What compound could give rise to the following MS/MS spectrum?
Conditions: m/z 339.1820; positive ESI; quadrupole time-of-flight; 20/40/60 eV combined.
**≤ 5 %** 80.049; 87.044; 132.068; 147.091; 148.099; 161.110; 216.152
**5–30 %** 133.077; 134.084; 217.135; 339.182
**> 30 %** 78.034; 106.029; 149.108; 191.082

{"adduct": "[M+H]+", "neutral_mass": "338.1743", "fragments": "149.108 C9H13N2+; 106.029 C6H4NO+; 78.034 C5H4N+", "formula": "C19H22N4O2", "rdbe": "11", "groups": "amide, aniline nitrogen, benzene ring, pyridine", "smiles": "CN1CCN(C(=O)CCCNC(=O)c2cccnc2)c2ccccc21"}
